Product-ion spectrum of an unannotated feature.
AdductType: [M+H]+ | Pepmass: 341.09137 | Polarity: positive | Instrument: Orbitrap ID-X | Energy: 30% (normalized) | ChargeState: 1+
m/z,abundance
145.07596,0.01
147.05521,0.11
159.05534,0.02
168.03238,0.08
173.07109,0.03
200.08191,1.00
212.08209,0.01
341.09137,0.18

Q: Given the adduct [M+H]+, what is the neutral mass? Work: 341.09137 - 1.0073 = 340.0841 Da.
Taking C16H13ClN6O from the 50 candidates at 5 ppm (+0.5 ppm error, RDBE 13).
Assigned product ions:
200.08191 C11H10N3O+, loss of C5H4ClN3
168.03238 C7H7ClN3+, loss of C9H7N3O
Our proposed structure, O=c1ccc(-c2ccncc2)nn1C1CN(c2ncc(Cl)cn2)C1, matches the formula C16H13ClN6O.
